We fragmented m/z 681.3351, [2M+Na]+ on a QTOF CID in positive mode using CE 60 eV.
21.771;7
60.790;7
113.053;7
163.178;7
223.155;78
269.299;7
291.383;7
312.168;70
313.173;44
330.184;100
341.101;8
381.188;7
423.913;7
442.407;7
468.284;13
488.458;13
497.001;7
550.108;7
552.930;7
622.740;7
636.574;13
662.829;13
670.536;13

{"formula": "C18H23N3O3", "precursor_ion": "C36H46N6NaO6+", "fragments": "312.168 C16H23N3NaO2+", "smiles": "CC1(C)CN(C(=O)Cc2ccn[nH]2)CC(COc2ccccc2)O1"}
